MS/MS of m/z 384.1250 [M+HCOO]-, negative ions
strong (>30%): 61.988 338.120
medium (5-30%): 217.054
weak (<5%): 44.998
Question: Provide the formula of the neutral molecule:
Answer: C20H18FNO3
Question: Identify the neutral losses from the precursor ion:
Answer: CH2O2 (formic acid from the adduct) to 338.120
Question: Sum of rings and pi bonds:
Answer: 12
Question: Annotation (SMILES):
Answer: Cc1ccc(OCc2ccc(C(=O)Nc3ccc(F)cc3)o2)cc1C
Question: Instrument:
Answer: Orbitrap ID-X
Question: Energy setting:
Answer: NCE 15%
